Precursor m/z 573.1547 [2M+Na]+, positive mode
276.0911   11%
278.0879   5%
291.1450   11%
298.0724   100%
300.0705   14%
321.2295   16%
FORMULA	C14H14ClN3O
INSTRUMENT	Bruker timsTOF Pro 2
COLLISION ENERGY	20 eV
CCS	227.5
